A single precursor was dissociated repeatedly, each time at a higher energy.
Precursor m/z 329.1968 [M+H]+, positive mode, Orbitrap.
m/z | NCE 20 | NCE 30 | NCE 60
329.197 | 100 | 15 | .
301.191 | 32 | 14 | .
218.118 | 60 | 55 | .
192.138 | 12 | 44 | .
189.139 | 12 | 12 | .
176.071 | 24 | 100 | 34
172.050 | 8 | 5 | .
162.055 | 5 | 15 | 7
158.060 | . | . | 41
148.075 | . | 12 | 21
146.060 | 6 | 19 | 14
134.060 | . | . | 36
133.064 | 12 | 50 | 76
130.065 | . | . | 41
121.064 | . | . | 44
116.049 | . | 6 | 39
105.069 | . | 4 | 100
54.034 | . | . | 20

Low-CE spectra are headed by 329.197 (C18H25N4O2+); high-CE spectra are headed by 105.069 (C8H9+).
Question: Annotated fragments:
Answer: 218.118 C13H16NO2+; 192.138 C12H18NO+; 176.071 C10H10NO2+; 158.060 C10H8NO+; 148.075 C9H10NO+; 146.060 C9H8NO+; 133.064 C9H9O+; 130.065 C9H8N+
Question: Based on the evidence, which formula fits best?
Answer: C18H24N4O2
Question: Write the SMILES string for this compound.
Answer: CCCOc1ccc2c(c1)CCN(C(=O)Cc1cn(CC)nn1)C2
